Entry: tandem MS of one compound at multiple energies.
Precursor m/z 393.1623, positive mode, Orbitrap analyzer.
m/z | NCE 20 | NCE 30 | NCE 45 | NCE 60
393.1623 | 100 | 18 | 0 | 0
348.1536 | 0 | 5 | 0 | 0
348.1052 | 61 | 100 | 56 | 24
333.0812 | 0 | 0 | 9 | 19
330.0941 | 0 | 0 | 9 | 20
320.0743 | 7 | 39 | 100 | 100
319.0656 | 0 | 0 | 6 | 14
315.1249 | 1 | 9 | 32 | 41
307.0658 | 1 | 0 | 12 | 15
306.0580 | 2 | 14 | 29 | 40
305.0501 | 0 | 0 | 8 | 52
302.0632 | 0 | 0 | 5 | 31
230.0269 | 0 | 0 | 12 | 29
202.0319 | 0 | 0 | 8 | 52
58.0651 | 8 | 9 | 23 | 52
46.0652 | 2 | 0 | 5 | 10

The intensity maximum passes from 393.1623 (C23H25N2O2S+) at low energy to 320.0743 (C19H14NO2S+) at high energy.
adduct: [M+H]+
formula: C23H24N2O2S
smiles: Cc1cc(O)c(-c2ccc(C(C)CN(C)C)cc2)c2c1[nH]c(=O)c1sccc12
